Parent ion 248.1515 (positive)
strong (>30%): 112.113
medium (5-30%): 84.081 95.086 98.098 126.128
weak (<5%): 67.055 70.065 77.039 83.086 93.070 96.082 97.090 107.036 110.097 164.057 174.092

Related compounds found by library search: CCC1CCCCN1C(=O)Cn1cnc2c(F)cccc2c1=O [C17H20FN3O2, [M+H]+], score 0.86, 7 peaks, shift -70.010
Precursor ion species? [M+H]+
Which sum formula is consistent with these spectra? C12H17N5O
Interpret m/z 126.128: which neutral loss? C4H2N4O
Translate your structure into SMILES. CCC1CCCCN1C(=O)Cn1cnc(C#N)n1
MS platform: Bruker timsTOF Pro 2
CE: 40 eV
